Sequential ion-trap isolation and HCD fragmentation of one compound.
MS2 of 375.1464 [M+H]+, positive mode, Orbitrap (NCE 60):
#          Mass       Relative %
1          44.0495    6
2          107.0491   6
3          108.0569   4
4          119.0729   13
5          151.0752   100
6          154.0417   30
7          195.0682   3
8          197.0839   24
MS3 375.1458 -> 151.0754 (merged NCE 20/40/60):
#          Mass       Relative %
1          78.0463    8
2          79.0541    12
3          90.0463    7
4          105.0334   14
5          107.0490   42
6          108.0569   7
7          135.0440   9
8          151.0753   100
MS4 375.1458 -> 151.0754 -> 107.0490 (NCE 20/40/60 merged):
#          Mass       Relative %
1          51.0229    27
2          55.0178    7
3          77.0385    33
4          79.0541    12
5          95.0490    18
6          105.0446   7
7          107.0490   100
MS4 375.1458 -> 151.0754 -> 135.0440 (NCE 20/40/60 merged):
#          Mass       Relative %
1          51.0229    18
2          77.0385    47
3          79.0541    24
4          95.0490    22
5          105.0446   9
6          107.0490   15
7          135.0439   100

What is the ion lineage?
C20H24ClN2O3+ -(C11H13ClN2O)-> C9H11O2+ -(C2H4O)-> C7H7O+
C20H24ClN2O3+ -(C11H13ClN2O)-> C9H11O2+ -(CH4)-> C8H7O2+
Which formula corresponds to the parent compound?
C20H23ClN2O3
What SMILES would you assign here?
COc1ccc(CC(=O)N2CCN(c3ccc(Cl)cc3)CC2)cc1OC
